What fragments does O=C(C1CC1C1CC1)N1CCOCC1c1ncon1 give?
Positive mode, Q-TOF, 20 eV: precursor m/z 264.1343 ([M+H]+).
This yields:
Big peaks [30-100%]:
264.134 [C13H18N3O3+] / 81.070 [C6H9+] / 109.065 [C7H9O+] / 156.077 [C6H10N3O2+]
Mid-size peaks [5-30%]:
86.060 [C4H8NO+] / 79.054 [C6H7+] / 194.117 [C11H16NO2+]
Small peaks [0-5%]:
67.055 [C5H7+]
CCS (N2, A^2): 156.2
